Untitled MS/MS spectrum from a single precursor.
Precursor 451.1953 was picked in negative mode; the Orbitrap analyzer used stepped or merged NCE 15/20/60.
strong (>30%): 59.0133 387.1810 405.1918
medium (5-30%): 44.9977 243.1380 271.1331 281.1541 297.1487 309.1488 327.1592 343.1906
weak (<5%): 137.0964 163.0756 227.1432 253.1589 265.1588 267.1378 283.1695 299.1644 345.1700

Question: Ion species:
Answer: [M+HCOO]-
Question: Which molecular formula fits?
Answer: C22H30O7
Question: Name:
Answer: Lasiokaurin
Question: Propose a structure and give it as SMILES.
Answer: C=C1C(=O)C23C(O)C1CCC2C12COC3(O)C(O)C1C(C)(C)CCC2OC(C)=O
Question: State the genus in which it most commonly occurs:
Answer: Isodon
